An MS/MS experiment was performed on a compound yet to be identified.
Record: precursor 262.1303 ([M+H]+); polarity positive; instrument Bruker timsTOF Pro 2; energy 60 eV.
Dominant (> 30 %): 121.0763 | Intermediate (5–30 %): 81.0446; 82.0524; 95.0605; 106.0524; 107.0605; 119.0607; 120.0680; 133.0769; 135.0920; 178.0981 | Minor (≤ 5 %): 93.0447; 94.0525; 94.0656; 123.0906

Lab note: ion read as [M+H]+, so M = 262.1303 - 1.0073 = 261.1230 Da.
We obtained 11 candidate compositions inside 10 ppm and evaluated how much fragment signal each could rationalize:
C12H15N5O2 +1.7 ppm, 95%
C9H16FN5O3 -2.7 ppm, 81%
C7H16ClN9 +5.0 ppm, 85%
C12H15N5O2 was retained as the molecular formula: +1.7 ppm, RDBE 8, best fragment agreement.
So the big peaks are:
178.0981 C9H12N3O+, loss of C3H4N2O
121.0763 C7H9N2+, loss of C5H7N3O2
107.0605 C6H7N2+, loss of C6H9N3O2
82.0524 C4H6N2+, loss of C8H10N3O2
81.0446 C4H5N2+, loss of C8H11N3O2
Top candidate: 3-({5H,6H,7H,8H-imidazo[1,2-a]pyridin-6-yl}methyl)-1-(1,2-oxazol-3-yl)urea, C12H15N5O2, SMILES O=C(NCC1CCc2nccn2C1)Nc1ccon1
